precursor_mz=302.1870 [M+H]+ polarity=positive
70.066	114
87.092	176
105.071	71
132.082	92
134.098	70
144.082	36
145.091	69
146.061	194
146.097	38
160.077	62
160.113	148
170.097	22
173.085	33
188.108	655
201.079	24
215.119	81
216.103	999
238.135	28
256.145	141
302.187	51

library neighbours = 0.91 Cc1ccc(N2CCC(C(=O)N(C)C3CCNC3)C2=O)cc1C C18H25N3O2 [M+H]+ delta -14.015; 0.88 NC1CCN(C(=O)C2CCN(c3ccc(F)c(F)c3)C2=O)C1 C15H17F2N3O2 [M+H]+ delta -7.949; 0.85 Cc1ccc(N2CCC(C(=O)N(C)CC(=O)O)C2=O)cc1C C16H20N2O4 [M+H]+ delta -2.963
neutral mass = 301.1790
candidate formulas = C8H25FN7O2P (+1.9 ppm), C17H23N3O2 (+2.3 ppm), C15H28NO3P (-3.2 ppm), C16H28ClNO2 (-3.8 ppm); 15 CHNOPSFCl formulas within 10 ppm
formula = C17H23N3O2
groups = amide, lactam, primary amine, benzene ring, pyrrolidine
smiles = NC1CCN(C(=O)C2CCN(c3ccc(C)c(C)c3)C2=O)C1
instrument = Bruker timsTOF Pro 2
collision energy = 40 eV
